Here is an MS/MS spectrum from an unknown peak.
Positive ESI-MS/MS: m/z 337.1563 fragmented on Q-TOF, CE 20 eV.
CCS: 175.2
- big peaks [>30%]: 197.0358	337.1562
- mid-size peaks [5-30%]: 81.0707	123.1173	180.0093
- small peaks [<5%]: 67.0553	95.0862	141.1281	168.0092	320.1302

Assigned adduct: [M+H]+. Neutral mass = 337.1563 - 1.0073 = 336.1490 Da.
Of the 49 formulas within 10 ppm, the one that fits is C15H23F3N2OS (+2.1 ppm, RDBE 4).
Explained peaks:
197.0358 C6H8F3N2S+, loss of C9H16O
180.0093 C6H5F3NS+, loss of C9H19NO
123.1173 C9H15+, loss of C6H9F3N2OS
95.0862 C7H11+, loss of C8H13F3N2OS
81.0707 C6H9+, loss of C9H15F3N2OS
Final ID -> C1CCCCC1C(CCO)NCc1sc(C)nc1C(F)(F)F | C15H23F3N2OS
